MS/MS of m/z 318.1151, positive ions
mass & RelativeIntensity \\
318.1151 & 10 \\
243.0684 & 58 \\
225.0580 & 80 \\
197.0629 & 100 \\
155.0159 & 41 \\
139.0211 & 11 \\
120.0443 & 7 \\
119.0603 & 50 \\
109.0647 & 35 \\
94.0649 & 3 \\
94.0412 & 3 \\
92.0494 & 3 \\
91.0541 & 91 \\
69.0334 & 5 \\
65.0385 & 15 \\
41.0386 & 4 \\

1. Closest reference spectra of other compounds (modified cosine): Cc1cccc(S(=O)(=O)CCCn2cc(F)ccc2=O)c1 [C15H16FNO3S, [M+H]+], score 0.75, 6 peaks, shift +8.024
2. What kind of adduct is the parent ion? [M+H]+
3. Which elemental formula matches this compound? C17H19NO3S
4. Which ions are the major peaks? 225.0580 C11H13O3S+; 197.0629 C10H13O2S+; 155.0159 C7H7O2S+; 139.0211 C7H7OS+; 91.0541 C7H7+
5. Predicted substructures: amide, sulfone, benzene ring
6. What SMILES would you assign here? Cc1ccc(S(=O)(=O)CCCC(=O)Nc2ccccc2)cc1
7. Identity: N-phenyl-4-tosylbutanamide
8. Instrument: Orbitrap ID-X, MSn scans merged into one pseudo-MS2
9. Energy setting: NCE 15/20/40/60 merged
